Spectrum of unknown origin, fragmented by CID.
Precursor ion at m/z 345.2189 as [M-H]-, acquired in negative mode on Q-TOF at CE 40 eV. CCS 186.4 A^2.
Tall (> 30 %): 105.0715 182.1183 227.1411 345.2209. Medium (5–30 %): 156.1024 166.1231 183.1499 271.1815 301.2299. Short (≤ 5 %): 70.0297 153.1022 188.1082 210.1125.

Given [M-H]-, one obtains M = 345.2189 + 1.0073 = 346.2262 Da.
10 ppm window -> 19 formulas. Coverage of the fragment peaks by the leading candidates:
C13H30N8OS -0.4 ppm, 97%
C20H30N2O3 +1.5 ppm, 100%
C14H31N6O2P +4.5 ppm, 99%
C13H27FN8O2 +6.0 ppm, 99%
C16H26N8O +9.3 ppm, 98%
While C20H30N2O3 and C14H31N6O2P explain an equal share of the peaks, the assignment goes to C20H30N2O3 (+1.5 ppm, RDBE 7).
Consistent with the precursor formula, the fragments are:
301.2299 C19H29N2O-, loss of carbon dioxide (CO2)
271.1815 C17H23N2O-, loss of C3H6O2 (methyl acetate or propionic acid)
227.1411 C11H19N2O3-, loss of C9H10
183.1499 C10H19N2O-, loss of C10H10O2
182.1183 C10H16NO2-, loss of C10H13NO
166.1231 C10H16NO-, loss of C10H13NO2
156.1024 C8H14NO2-, loss of C12H15NO
153.1022 C8H13N2O-, loss of C12H16O2
105.0715 C8H9-, loss of C12H20N2O3
Substructure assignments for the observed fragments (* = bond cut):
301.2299 *CCC1CCCN(C(C)C(=O)NCCc2ccccc2C)C1
271.1815 *C1CCCN(C(C)C(=O)NCCc2ccccc2C)C1
227.1411 *NC(=O)C(C)N1CCCC(CCC(=O)O)C1
182.1183 *C(C)N1CCCC(CCC(=O)O)C1
These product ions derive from Cc1ccccc1CCNC(=O)C(C)N1CCCC(CCC(=O)O)C1, molecular formula C20H30N2O3.
Stereochemistry: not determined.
